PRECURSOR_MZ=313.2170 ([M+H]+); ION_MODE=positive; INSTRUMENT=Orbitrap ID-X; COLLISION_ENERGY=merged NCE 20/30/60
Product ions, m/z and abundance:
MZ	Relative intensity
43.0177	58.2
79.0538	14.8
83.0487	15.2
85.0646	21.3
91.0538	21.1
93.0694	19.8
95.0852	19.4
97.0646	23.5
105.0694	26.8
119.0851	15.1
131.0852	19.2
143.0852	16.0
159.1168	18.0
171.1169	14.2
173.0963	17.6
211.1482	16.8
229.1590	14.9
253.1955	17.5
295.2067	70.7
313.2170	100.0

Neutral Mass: 312.2089
Precursor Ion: C21H29O2+
Fragments: 295.2067 C21H27O+; 105.0694 C8H9+; 43.0177 C2H3O+
Neutral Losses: H2O (water) to 295.2067
Formula: C21H28O2
Rdbe: 8
Groups: ketone; steroid-type tetracycle
Smiles: CC(=O)C1CCC2C3C=CC4=CC(=O)CCC4(C)C3CCC12C
Name: Pregna-4,6-diene-3,20-dione
